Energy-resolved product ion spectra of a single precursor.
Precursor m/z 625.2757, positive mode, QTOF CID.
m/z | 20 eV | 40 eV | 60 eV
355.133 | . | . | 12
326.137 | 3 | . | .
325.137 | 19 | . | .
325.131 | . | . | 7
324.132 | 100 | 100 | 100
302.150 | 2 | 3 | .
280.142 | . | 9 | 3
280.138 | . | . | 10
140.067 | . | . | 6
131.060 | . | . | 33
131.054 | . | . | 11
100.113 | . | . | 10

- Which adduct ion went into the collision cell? [2M+Na]+
- Which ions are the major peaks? 324.132 C16H19N3NaO3+; 131.060 C8H7N2+
- what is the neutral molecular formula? C16H19N3O3
- Candidate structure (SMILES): c1(-c2ccccc2)noc(=O)n1CC(=O)N(CC)CC(=C)C
